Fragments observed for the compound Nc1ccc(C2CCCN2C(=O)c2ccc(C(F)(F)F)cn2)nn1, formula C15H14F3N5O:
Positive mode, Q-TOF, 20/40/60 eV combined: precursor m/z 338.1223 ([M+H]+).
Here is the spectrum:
106.0576 42
121.0767 51
131.0609 114 C8H7N2+
133.0639 453
146.0218 88 C6H3F3N+
146.0718 117 C8H8N3+
148.0875 999
338.1229 701 C15H15F3N5O+
